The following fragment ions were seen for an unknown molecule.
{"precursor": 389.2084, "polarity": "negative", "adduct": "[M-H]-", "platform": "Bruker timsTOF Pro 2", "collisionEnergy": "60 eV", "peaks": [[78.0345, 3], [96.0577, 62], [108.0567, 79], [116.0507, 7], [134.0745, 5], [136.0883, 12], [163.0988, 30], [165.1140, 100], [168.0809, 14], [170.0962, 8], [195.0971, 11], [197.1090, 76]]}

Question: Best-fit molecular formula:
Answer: C22H26N6O
Question: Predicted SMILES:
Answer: Cc1nc(C2CCCN(C(=O)c3nn(-c4ccccc4C)c4c3CCC4)C2)n[nH]1
